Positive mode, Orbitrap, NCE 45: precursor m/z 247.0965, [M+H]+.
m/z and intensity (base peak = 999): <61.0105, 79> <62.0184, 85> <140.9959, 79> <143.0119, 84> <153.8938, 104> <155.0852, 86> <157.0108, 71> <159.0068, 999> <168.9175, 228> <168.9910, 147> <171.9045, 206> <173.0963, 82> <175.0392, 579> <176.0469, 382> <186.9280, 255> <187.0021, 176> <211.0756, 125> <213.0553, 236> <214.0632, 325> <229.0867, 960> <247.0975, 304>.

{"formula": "C14H14O4", "precursor_ion": "C14H15O4+", "fragments": "229.0867 C14H13O3+; 176.0469 C10H8O3+; 175.0392 C10H7O3+", "neutral_losses": "H2O (water) to 229.0867", "class": "Pyranocoumarins", "smiles": "CC1(C)Oc2cc3oc(=O)ccc3cc2CC1O", "name": "Decursinol"}
